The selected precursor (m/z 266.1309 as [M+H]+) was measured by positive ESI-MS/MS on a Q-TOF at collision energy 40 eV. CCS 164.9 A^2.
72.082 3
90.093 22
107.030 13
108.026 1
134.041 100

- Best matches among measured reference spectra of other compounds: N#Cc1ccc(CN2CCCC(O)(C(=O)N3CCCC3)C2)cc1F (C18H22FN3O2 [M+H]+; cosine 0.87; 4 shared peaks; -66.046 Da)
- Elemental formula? C13H16FN3O2
- Assign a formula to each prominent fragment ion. 134.041 C8H5FN+, 107.030 C7H4F+, 90.093 C4H12NO+, 72.082 C4H10N+
- Top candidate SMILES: CCC(CO)NC(=O)NCc1cc(C#N)ccc1F
- Molecule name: 1-[(5-cyano-2-fluorophenyl)methyl]-3-(1-hydroxybutan-2-yl)urea
